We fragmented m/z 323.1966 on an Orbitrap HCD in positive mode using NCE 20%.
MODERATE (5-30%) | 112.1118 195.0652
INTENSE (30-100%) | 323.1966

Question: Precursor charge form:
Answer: [M+H]+
Question: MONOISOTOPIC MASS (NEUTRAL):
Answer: 322.1893
Question: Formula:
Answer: C17H26N2O4
Question: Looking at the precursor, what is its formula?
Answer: C17H27N2O4+
Question: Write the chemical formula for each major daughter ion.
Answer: 195.0652 C10H11O4+; 112.1118 C7H14N+
Question: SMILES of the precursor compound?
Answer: CCN1CCCC1CNC(=O)c1cc(OC)c(OC)c(OC)c1
